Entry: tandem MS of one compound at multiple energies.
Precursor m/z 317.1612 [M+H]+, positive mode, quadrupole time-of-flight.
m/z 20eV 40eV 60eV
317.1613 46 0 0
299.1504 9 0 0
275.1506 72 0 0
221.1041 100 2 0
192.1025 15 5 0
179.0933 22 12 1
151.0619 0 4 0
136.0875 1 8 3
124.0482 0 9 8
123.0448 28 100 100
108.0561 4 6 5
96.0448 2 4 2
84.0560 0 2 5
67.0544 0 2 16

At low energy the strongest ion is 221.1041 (C10H13N4O2+), but at high energy 123.0448 (C7H7O2+) outgrows it.
{"fragments": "275.1506 C14H19N4O2+; 221.1041 C10H13N4O2+; 192.1025 C11H14NO2+; 179.0933 C8H11N4O+; 123.0448 C7H7O2+; 67.0544 C5H7+", "formula": "C16H20N4O3", "smiles": "CC(=O)Nc1ccn(C2CCN(C(=O)c3cc(C)c(C)o3)C2)n1", "name": "N-{1-[1-(4,5-dimethylfuran-2-carbonyl)pyrrolidin-3-yl]-1H-pyrazol-3-yl}acetamide"}
